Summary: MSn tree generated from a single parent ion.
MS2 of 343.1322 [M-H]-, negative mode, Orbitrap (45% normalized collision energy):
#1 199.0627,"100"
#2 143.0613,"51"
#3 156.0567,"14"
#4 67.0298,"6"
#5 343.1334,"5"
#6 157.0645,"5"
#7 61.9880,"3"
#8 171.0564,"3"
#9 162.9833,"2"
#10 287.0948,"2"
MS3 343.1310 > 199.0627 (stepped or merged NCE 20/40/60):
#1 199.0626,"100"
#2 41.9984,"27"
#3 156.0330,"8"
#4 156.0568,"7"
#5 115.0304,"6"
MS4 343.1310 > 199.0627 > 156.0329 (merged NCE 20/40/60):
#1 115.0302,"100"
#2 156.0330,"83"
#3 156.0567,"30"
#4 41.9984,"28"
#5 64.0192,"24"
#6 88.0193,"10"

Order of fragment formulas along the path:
C19H15N6O- -(C9H8N2)-> C10H7N4O- -(CH3N2)-> C9H4N2O-
{"formula": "C19H16N6O", "smiles": "Cc1nc(-c2cccc(NC(=O)c3ccc(-n4ccnc4)cc3)c2)n[nH]1"}
